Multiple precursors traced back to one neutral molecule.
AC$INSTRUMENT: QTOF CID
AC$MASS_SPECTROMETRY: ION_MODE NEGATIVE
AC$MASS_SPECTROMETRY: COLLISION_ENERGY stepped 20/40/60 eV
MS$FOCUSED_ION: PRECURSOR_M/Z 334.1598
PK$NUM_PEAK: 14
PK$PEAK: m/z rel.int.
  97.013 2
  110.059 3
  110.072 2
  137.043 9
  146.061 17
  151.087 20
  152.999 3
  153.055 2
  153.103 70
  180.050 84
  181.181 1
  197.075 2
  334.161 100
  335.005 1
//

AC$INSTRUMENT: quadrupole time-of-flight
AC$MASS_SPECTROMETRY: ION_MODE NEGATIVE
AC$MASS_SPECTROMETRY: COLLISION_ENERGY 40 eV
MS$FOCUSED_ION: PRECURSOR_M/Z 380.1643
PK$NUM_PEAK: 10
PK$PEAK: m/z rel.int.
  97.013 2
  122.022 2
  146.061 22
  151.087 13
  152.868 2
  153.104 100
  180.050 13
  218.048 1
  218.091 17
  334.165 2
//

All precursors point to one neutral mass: 335.1671 from 334.1598 as [M-H]-; 335.1661 from 380.1643 as [M+HCOO]-.
FORMULA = C17H25N3O2S
FRAGMENTS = from the [M+HCOO]- precursor, 180.050 C9H10NOS-; 153.104 C8H13N2O-; 151.087 C8H11N2O-
SMILES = CCC(NC(=O)N1CCCC2C(=O)N(C)CC21)c1csc(C)c1
